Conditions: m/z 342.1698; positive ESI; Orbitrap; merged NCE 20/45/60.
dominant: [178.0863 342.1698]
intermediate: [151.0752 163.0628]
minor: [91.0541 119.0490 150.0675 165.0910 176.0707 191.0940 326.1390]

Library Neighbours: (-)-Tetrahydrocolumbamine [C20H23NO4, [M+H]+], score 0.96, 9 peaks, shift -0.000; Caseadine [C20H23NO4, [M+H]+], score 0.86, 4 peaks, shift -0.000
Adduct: [M+H]+
Neutral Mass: 341.1627
Formula: C20H23NO4
Precursor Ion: C20H24NO4+
Diagnostic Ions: 91.0541 = benzyl/tropylium
Groups: phenol, methoxy, tertiary amine, benzene ring
Smiles: COc1cc2c(cc1O)CCN1Cc3c(ccc(OC)c3OC)CC21
Name: (+)-Corypalmine
